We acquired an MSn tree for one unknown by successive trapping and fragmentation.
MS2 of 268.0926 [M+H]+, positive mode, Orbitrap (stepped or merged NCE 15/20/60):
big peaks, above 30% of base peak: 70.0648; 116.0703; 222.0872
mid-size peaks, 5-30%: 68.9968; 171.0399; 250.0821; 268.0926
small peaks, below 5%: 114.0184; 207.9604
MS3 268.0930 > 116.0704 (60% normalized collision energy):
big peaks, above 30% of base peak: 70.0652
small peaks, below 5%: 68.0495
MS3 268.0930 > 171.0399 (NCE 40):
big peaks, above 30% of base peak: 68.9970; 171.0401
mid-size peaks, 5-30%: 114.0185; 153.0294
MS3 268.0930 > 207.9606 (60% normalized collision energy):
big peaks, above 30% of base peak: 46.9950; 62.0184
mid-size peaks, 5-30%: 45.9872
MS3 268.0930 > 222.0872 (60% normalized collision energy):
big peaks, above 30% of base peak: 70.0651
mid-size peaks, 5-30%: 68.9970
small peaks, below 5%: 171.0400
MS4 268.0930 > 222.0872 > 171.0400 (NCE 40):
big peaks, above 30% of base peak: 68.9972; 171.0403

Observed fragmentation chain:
C11H14N3O5+ -(C6H4N2O3)-> C5H10NO2+
C11H14N3O5+ -(CH2O2)-> C10H12N3O3+
Formula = C11H13N3O5
Smiles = Cn1c(=O)[nH]cc(C(=O)N2CCCC2C(=O)O)c1=O
